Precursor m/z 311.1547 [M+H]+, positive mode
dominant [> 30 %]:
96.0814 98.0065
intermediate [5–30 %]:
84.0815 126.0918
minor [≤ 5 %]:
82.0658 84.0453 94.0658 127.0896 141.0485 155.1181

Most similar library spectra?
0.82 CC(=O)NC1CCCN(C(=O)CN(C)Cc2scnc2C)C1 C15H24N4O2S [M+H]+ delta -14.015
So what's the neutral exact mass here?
310.1463
Formula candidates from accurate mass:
C22H18N2 (+1.4 ppm), C14H28ClO3P (+3.1 ppm), C14H22N4O2S (+3.5 ppm), C9H23ClN8S (+6.2 ppm), C13H26O6S (+7.8 ppm); 30 CHNOPSFCl formulas within 10 ppm
So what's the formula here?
C14H22N4O2S
Main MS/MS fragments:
98.0065 C4H4NS+, 96.0814 C6H10N+, 84.0815 C5H10N+
What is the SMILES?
CC(=O)NC1CCCN(C(=O)CN(C)Cc2nccs2)C1
Exam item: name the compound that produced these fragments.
N-[1-(2-{methyl[(1,3-thiazol-2-yl)methyl]amino}acetyl)piperidin-3-yl]acetamide
Instrument:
Bruker timsTOF Pro 2
Energy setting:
60 eV
CCS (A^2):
172.6
